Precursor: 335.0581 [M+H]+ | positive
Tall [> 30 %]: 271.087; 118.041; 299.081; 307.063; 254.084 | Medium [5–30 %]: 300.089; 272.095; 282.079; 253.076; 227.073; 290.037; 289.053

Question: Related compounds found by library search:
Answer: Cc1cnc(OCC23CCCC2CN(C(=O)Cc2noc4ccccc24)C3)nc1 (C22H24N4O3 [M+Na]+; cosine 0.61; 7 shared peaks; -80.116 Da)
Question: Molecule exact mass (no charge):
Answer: 334.0509
Question: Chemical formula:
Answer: C19H11ClN2O2
Question: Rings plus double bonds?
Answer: 15
Question: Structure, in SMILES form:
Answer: N#Cc1c(-c2ccccc2Cl)c2c([nH]c1=O)-c1ccccc1OC2
Question: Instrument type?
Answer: Orbitrap ID-X
Question: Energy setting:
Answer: NCE 60%
